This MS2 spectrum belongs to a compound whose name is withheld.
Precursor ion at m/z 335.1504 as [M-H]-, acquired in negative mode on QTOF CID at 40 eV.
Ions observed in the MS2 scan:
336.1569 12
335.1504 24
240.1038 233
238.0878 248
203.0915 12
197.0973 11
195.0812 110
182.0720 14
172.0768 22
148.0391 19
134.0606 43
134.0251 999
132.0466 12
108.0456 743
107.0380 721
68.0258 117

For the [M-H]- case the neutral comes to 335.1504 + 1.0073 = 336.1577 Da.
Formula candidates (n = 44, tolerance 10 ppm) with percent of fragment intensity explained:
C14H21ClN8 -0.3 ppm, 100%
C9H18F2N10O2 -1.6 ppm, 100%
C19H20N4O2 -2.8 ppm, 100%
C12H20N10S -4.9 ppm, 100%
Fragments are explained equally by C19H20N4O2 and C14H21ClN8; identified formula C19H20N4O2 (-2.8 ppm, RDBE 12).
Reading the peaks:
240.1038 C15H14NO2-, loss of C4H5N3
238.0878 C15H12NO2-, loss of C4H7N3
134.0606 C8H8NO-, loss of C11H11N3O
134.0251 C7H4NO2-, loss of C12H15N3
108.0456 C6H6NO-, loss of C13H13N3O
68.0258 C2H2N3-, loss of C17H17NO2
Suggested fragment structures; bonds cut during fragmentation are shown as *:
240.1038 *Oc1cccc(NC(=O)CCc2ccccc2)c1
238.0878 *Oc1cccc(NC(=O)CCc2ccccc2)c1
134.0251 *Oc1cccc(NC(*)=O)c1
108.0456 *Nc1cccc(O*)c1
Our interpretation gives 3-phenyl-N-{3-[2-(1H-1,2,4-triazol-1-yl)ethoxy]phenyl}propanamide (C19H20N4O2): c1ccc(NC(=O)CCc2ccccc2)cc1OCCn1cncn1
